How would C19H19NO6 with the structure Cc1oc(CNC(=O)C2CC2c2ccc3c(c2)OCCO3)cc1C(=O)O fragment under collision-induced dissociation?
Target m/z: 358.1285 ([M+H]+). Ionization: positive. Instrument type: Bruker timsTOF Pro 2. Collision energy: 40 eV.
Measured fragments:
Dominant, 30-100%: m/z 121.029 [C7H5O2+] 139.040 [C7H7O3+]
Intermediate, 5-30%: m/z 131.050 [C9H7O+] 175.076 [C11H11O2+] 178.050 [C9H8NO3+] 185.060 [C12H9O2+] 203.071 [C12H11O3+]
Minor, 0-5%: m/z 79.018 [C5H3O+] 93.034 [C6H5O+] 147.044 [C9H7O2+] 149.060 [C9H9O2+] 150.055 [C8H8NO2+] 159.045 [C10H7O2+] 162.067 [C10H10O2+]
